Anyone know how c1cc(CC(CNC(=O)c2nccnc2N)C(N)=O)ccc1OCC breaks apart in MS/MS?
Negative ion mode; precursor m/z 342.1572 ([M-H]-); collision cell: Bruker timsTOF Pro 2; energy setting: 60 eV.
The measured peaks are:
- +++ [above 30% of base peak]: 119.0357 [C5H3N4-]	119.0494 [C8H7O-]
- ++ [5-30%]: 92.0264 [C4H2N3-]	94.0427 [C4H4N3-]	118.0405 [C6H4N3-]	137.0461 [C5H5N4O-]	147.0326	188.0557
